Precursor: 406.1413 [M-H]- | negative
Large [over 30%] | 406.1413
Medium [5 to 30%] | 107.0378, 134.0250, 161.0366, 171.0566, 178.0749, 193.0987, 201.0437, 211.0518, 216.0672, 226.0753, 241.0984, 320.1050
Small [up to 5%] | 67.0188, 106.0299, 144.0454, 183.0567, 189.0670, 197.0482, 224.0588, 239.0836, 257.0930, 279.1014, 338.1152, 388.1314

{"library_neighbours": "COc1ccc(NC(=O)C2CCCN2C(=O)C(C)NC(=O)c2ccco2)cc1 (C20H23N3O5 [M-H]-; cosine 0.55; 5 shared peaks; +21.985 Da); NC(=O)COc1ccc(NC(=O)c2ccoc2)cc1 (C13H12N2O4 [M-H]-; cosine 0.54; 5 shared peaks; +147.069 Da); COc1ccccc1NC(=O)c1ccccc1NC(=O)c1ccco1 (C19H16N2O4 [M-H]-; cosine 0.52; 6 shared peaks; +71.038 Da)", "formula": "C22H21N3O5", "groups": "amide; methoxy; benzene ring; furan", "smiles": "COc1ccc(NC(=O)C(C)NC(=O)c2ccccc2NC(=O)c2ccco2)cc1", "instrument": "Bruker timsTOF Pro 2", "collision_energy": "stepped 20/40/60 eV", "ccs": "197.4"}
